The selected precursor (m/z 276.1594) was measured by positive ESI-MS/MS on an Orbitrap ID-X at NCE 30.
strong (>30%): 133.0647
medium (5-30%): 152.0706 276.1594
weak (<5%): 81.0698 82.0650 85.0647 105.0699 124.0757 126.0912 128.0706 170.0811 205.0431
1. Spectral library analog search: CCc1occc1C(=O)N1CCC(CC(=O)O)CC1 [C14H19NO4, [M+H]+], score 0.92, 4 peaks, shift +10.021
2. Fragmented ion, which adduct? [M+H]+
3. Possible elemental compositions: C16H21NO3 (-0.1 ppm), C14H23F2NS (+0.7 ppm), C11H22ClN5O (+3.0 ppm), C11H21F4NO2 (+4.7 ppm); 7 CHNOPSFCl formulas within 5 ppm
4. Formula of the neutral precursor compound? C16H21NO3
5. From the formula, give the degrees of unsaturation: 7
6. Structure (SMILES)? Cc1cccc(C(=O)N2CCC(CC(=O)O)CC2)c1C
